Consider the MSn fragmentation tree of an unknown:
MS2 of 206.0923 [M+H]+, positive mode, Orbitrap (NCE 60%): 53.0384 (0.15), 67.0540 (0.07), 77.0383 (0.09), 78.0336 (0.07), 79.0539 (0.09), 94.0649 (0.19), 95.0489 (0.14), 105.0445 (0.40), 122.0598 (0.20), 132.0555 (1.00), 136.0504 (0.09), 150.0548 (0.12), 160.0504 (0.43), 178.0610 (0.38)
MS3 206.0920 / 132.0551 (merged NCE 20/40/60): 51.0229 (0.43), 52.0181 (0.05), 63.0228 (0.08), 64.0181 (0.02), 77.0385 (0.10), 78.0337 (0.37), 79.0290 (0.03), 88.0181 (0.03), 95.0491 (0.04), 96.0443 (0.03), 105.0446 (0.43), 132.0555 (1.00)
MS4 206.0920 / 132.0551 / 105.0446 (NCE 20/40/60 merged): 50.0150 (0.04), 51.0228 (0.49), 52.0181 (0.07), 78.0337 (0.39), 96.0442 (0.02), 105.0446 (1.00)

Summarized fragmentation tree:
C10H12N3O2+, minus C3H6O2 gives C7H6N3+, minus CHN gives C6H5N2+
Candidate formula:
C10H11N3O2
Putative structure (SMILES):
CCn1ncc2cc(C(=O)O)c(C)nc21
